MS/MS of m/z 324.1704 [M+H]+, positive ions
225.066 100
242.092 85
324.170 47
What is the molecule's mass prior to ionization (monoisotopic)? 323.1634. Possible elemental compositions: C9H19F2N9O2 (+0.5 ppm), C19H21N3O2 (-0.8 ppm), C14H22ClN7 (+1.9 ppm), C13H27Cl2N5 (-3.8 ppm); 14 CHNOPSFCl formulas within 5 ppm. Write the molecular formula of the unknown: C19H21N3O2. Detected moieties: amide; benzene ring; pyridine. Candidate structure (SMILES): O=C(Nc1cccc(C(=O)NC2CCCCC2)c1)c1cccnc1. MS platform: Orbitrap ID-X. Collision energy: 20% (normalized).
